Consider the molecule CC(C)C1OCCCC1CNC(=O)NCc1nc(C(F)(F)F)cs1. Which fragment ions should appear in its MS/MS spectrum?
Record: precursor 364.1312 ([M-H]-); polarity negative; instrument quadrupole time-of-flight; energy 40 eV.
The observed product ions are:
#peak_mz,I(rel)
131.968,100
133.988,85
321.123,53
Collision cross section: 189.8
